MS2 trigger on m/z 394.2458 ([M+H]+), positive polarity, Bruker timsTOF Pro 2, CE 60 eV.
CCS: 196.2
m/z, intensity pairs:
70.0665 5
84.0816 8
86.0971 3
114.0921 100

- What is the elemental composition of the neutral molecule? C19H31N5O4
- Fragment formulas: 114.0921 C6H12NO+; 84.0816 C5H10N+; 70.0665 C4H8N+
- Rings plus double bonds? 7
- Structure, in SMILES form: O1CCC2(CN(C(=O)Nc3ccn(CCN4CCOCC4)n3)CC(C)O2)C1C
- Name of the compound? 1,7-dimethyl-N-{1-[2-(morpholin-4-yl)ethyl]-1H-pyrazol-3-yl}-2,6-dioxa-9-azaspiro[4.5]decane-9-carboxamide
